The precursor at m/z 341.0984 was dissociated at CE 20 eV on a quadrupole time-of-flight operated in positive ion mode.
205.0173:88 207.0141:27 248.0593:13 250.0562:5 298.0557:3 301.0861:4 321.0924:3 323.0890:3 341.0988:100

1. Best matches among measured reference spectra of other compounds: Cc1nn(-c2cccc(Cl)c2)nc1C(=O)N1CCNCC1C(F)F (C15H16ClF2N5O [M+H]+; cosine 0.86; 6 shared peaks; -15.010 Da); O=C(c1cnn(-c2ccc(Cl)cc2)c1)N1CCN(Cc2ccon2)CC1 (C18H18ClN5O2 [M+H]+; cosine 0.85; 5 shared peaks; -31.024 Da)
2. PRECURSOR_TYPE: [M+H]+
3. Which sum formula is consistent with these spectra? C15H15ClF2N4O
4. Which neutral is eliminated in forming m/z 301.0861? F2H2
5. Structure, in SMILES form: O=C(c1ccn(-c2ccccc2Cl)n1)N1CCNCC1C(F)F
